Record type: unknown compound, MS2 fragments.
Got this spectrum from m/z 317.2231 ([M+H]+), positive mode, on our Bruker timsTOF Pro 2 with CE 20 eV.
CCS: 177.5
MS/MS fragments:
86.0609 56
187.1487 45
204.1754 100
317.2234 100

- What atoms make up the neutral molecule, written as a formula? C19H28N2O2
- Suggested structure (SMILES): C(CNC(=O)C1COCCN1)c1ccc(C2CCCCC2)cc1
